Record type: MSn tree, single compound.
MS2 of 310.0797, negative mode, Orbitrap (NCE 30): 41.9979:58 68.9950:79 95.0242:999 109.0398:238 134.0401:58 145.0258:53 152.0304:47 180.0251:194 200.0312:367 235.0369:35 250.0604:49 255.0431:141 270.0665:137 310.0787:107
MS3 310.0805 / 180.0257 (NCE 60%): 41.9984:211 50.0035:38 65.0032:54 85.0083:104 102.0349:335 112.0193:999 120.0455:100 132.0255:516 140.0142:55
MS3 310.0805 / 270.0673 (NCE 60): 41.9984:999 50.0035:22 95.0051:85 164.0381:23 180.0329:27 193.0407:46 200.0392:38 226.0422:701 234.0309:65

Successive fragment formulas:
C14H11F3N3O2-, minus F2H2 gives C14H9FN3O2-
Question: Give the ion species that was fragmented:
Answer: [M-H]-
Question: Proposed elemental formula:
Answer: C14H12F3N3O2
Question: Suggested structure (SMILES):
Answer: COc1ncc(C(=O)NCc2ccccc2C(F)(F)F)cn1
Question: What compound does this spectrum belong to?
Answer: 2-METHOXY-N-{[2-(TRIFLUOROMETHYL)PHENYL]METHYL}PYRIMIDINE-5-CARBOXAMIDE
